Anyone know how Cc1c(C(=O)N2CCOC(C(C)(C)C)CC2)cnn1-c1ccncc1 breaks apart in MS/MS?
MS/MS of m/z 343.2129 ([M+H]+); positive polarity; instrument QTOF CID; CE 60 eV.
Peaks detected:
intense [over 30%]: [186.0667 / 158.0721 / 145.0400 / 131.0611 / 121.0400]
moderate [5 to 30%]: [188.0821 / 173.0920 / 130.0659 / 119.0607 / 118.0539 / 79.0417]
CCS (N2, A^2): 195.4
